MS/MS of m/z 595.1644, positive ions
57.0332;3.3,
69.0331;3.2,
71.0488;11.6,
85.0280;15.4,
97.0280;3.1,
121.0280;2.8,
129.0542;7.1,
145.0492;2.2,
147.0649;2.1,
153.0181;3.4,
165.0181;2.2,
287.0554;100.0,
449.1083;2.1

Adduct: [M+H]+
Formula: C27H30O15
Fragments: 287.0554 C15H11O6+; 85.0280 C4H5O2+; 71.0488 C4H7O+
Diagnostic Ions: 153.0181 = flavonoid A-ring RDA ion (1,3A+)
Class: Flavonoids / Flavonoid glycosides
Np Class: Shikimates and Phenylpropanoids > Flavonoids
Smiles: C1(CO)OC(Oc2c(-c3ccc(O)cc3)oc3cc(O)cc(O)c3c2=O)C(OC2OC(C)C(O)C(O)C2O)C(O)C1O
Name: kaempferol 3-neohesperidoside
Reported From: Ginkgo biloba, Clitoria ternatea, Allium ursinum and others
Instrument: Orbitrap ID-X
Collision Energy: NCE 15/20/60 merged
